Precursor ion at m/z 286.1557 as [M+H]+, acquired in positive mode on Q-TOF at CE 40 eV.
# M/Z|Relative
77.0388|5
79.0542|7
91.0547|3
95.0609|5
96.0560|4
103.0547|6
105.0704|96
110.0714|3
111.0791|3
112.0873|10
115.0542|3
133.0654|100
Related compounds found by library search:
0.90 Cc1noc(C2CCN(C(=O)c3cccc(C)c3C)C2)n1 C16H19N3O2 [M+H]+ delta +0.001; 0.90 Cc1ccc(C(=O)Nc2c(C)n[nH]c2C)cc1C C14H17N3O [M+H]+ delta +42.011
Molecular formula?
C16H19N3O2
What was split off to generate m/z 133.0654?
C7H11N3O
Functional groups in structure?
amide, benzene ring, pyrazole
Translate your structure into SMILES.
CCn1cc(NC(=O)CC2CCOc3ccccc32)cn1
